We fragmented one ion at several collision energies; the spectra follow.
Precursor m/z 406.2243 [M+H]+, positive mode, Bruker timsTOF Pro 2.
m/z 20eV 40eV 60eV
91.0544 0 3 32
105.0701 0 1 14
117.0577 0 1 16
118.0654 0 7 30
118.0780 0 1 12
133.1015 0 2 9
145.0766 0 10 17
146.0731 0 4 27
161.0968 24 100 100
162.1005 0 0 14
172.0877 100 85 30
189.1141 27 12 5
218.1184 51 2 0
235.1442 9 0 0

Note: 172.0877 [C10H10N3+] is the top peak at low CE, replaced by 161.0968 [C11H13O+] once the energy is high.
FRAGMENTS	218.1184 C13H16NO2+; 189.1141 C10H13N4+; 172.0877 C10H10N3+; 161.0968 C11H13O+; 146.0731 C8H8N3+; 145.0766 C9H9N2+; 118.0780 C9H10+; 118.0654 C8H8N+
FORMULA	C23H27N5O2
SMILES	CC(NC(=O)CNC(=O)c1ccc(C(C)(C)C)cc1)c1ccc(-n2cncn2)cc1
